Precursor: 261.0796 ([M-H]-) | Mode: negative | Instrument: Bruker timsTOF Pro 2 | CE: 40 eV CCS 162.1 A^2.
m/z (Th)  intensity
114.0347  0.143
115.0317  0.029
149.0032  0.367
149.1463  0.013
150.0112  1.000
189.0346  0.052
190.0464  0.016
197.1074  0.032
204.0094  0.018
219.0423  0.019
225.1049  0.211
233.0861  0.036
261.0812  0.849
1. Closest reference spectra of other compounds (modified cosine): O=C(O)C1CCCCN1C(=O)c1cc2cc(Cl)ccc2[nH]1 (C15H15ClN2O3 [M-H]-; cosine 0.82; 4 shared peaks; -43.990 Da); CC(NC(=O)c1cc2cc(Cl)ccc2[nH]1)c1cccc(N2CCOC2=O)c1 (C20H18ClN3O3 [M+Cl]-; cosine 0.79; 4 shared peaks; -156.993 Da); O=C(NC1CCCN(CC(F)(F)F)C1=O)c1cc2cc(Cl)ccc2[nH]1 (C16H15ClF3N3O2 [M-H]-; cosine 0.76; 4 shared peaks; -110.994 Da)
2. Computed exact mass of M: 262.0873
3. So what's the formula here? C14H15ClN2O
4. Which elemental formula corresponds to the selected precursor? C14H14ClN2O-
5. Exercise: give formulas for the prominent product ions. 233.0861 C13H14ClN2-, 225.1049 C14H13N2O-, 150.0112 C8H5ClN-, 149.0032 C8H4ClN-, 114.0347 C8H4N-
6. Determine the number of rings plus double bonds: 8
7. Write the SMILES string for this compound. O=C(c1cc2cc(Cl)ccc2[nH]1)N1CCCCC1
